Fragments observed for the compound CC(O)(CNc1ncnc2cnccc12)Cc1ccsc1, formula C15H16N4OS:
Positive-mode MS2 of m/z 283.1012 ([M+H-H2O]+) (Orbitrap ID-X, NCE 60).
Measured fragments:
high	97.0108 [C5H5S+],137.0424 [C8H9S+]
mid	56.0495 [C3H6N+],58.9951,103.0544,132.0561 [C7H6N3+],159.0672 [C8H7N4+]
low	91.0542,135.0268 [C8H7S+]
